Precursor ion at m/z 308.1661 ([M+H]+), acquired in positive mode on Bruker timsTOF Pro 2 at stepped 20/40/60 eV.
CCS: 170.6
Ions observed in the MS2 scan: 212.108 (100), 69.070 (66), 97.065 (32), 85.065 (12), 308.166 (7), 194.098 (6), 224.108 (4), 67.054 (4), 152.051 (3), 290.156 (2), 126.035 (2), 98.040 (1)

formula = C17H22FNO3
name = N-{5-fluoro-2-[(oxolan-2-yl)methoxy]phenyl}cyclopentanecarboxamide
smiles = O=C(Nc1cc(F)ccc1OCC1CCCO1)C1CCCC1
